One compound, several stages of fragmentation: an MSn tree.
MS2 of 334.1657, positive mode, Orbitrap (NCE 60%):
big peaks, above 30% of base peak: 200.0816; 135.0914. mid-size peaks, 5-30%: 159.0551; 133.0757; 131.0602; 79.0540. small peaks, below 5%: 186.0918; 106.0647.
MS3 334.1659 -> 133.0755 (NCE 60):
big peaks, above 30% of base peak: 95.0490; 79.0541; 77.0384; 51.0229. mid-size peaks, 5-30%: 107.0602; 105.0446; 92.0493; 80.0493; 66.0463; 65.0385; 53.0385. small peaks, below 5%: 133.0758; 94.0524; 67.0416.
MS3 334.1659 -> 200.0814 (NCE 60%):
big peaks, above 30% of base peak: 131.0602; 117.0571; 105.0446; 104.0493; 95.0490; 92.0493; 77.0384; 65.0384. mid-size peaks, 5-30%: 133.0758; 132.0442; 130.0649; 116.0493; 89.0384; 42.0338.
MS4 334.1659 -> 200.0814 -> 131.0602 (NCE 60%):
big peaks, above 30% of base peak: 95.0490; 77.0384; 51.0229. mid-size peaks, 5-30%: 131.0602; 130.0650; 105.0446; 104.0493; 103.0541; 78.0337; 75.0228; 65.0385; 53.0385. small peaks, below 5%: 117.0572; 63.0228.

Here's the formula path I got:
C19H20N5O+ -(C11H11N3O)-> C8H9N2+
C19H20N5O+ -(C8H10N2)-> C11H10N3O+ -(C3H3NO)-> C8H7N2+
adduct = [M+H]+
formula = C19H19N5O
smiles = Cc1cc(NC(=O)c2ncnc3c2CCCC3)n(-c2ccccc2)n1
